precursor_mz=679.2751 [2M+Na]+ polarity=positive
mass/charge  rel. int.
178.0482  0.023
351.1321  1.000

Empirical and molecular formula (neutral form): C18H20N2O4
Formula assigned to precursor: C36H40N4NaO8+
Peak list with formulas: 351.1321 C18H20N2NaO4+
What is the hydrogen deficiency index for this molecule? 10
Suggested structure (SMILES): CC(C)c1cc(C(=O)N2C(C(=O)O)CCC2c2ccccc2)no1
Instrument: Bruker timsTOF Pro 2
Which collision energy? 40 eV
CCS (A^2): 265.7
